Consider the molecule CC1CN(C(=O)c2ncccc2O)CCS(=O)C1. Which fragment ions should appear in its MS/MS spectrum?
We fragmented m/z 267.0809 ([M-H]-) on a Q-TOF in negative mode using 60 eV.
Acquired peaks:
Tall, >30%	94.030
Medium, 5-30%	93.022, 66.035
Short, <5%	119.025
Collision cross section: 156.7
